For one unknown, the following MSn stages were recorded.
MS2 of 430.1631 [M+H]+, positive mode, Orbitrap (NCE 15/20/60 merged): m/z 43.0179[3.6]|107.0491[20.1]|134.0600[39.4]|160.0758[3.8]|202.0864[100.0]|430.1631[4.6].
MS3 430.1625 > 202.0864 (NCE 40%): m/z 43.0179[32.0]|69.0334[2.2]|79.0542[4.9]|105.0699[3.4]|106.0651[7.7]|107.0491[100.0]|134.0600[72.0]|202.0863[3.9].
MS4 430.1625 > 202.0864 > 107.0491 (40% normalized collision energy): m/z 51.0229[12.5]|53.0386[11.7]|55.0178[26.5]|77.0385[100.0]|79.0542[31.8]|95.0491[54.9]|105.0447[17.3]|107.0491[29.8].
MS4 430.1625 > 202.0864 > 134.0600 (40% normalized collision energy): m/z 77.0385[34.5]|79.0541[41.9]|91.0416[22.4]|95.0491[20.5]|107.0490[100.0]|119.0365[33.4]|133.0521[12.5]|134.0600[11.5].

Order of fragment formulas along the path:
C22H20N7O3+ -(C10H8N6O)-> C12H12NO2+ -(C5H5NO)-> C7H7O+
Which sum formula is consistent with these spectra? C22H19N7O3. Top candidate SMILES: COc1ccccc1-c1nc(Cn2nnc(-c3nc(-c4ccccn4)no3)c2C)c(C)o1.
